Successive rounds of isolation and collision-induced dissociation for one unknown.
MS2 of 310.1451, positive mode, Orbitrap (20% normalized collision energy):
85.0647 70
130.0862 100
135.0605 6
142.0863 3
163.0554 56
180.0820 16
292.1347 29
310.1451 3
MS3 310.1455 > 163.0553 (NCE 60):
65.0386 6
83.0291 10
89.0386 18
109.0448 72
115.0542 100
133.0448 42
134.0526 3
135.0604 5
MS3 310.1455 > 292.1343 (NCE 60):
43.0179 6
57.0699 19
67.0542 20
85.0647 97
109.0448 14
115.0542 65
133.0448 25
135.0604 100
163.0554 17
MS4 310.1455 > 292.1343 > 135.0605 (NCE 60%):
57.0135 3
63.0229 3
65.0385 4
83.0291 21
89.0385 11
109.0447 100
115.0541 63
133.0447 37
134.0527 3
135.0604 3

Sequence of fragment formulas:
C16H21FNO4+ -(C6H13NO3)-> C10H8FO+
C16H21FNO4+ -(H2O)-> C16H19FNO3+ -(C7H11NO3)-> C9H8F+
{"adduct": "[M+H]+", "formula": "C16H20FNO4", "smiles": "O=C(O)C(CNC(=O)C1CCCCO1)Cc1cccc(F)c1"}
